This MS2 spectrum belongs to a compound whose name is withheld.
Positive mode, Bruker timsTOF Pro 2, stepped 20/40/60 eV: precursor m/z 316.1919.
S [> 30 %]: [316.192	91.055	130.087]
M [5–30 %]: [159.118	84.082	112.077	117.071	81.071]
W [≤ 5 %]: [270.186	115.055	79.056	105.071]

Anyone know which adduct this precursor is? [M+H]+. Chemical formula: C19H25NO3. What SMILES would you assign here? CC1(C(=O)O)CCN(C(=O)C2CCC(c3ccccc3)CC2)C1.
